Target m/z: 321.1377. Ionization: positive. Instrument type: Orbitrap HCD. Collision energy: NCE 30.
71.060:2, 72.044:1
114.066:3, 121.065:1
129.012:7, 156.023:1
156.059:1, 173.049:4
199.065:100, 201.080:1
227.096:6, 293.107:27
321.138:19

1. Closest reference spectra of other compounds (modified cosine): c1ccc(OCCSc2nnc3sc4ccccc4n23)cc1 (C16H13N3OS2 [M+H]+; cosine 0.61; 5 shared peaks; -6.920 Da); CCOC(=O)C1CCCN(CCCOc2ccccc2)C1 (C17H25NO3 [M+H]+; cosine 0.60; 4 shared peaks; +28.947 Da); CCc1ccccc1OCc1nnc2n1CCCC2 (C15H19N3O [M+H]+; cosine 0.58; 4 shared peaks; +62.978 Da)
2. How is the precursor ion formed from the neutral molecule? [M+H]+
3. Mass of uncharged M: 320.1307
4. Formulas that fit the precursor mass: C14H22ClFN2O3 (+0.4 ppm), C15H20N4O2S (-0.9 ppm), C10H21ClN8S (+1.8 ppm), C12H18F2N4O4 (+2.5 ppm), C17H21ClN2O2 (+4.0 ppm); 23 CHNOPSFCl formulas within 5 ppm
5. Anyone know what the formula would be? C15H20N4O2S
6. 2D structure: CCOc1nc(SCCOc2ccccc2)nc(N(C)C)n1
